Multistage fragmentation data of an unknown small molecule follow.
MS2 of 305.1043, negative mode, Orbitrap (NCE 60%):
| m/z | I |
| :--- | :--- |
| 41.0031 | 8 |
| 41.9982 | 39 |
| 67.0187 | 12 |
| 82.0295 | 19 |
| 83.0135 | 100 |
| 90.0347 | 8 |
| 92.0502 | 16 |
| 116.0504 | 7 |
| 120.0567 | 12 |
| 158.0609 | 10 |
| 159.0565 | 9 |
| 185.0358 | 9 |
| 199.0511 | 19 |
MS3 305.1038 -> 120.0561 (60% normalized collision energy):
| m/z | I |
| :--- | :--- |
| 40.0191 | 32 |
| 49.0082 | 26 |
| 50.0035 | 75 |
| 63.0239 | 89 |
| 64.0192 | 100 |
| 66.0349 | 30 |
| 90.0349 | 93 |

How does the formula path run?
C17H13N4O2- -(C11H7NO2)-> C6H6N3-
Which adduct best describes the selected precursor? [M-H]-
Neutral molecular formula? C17H14N4O2
Enter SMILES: Cc1onc(-c2ccccc2)c1C(=O)NN=Cc1ccncc1
Give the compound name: 5-methyl-3-phenyl-N'-(4-pyridinylmethylene)-4-isoxazolecarbohydrazide
